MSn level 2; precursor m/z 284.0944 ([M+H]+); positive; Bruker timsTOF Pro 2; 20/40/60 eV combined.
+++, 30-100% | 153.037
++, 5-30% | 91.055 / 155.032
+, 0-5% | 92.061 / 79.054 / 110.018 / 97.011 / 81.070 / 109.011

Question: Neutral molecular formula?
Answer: C13H17NO4S
Question: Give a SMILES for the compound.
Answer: CCc1cc(C(=O)N2CCOCC2C(=O)O)sc1C
